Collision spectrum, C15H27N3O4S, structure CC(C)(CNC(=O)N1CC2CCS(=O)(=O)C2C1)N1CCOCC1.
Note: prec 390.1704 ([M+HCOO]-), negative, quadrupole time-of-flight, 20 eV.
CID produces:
# Low, 0-5%
79.9566 [O3S-],346.1205,390.1687
# Mid, 5-30%
94.9808,160.0431 [C6H10NO2S-]
# High, 30-100%
295.1664,344.1651 [C15H26N3O4S-]
Collision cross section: 191.9
